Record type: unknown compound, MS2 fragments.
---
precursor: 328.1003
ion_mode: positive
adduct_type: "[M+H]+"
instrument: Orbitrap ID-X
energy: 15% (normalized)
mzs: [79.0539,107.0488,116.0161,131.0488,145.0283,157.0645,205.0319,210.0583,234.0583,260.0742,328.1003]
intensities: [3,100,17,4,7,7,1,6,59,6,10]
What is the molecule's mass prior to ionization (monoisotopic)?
327.0929
Determine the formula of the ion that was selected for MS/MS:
C18H18NO3S+
Major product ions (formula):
234.0583 C12H12NO2S+, 116.0161 C4H6NOS+, 107.0488 C7H7O+
Formula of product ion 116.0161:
C4H6NOS+
The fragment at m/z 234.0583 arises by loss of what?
C6H6O
What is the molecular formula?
C18H17NO3S
rdbe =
11
Anyone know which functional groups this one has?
amide; thioether; benzene ring; furan
Assigned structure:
O=C(c1cc2ccccc2o1)N1CCSC(c2ccco2)CC1
